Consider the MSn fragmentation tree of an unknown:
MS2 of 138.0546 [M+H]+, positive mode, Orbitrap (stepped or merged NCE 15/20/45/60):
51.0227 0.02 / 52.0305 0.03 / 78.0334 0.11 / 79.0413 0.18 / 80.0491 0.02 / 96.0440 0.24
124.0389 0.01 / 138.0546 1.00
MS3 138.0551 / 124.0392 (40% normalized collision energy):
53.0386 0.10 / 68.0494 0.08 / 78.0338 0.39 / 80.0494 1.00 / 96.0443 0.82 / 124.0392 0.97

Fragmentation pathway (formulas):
C7H8NO2+, minus CH2 gives C6H6NO2+
Which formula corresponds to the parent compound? C7H7NO2. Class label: Pyridines and derivatives / Pyridinecarboxylic acids and derivatives. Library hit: Methyl nicotinate. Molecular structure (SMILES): COC(=O)c1cccnc1.
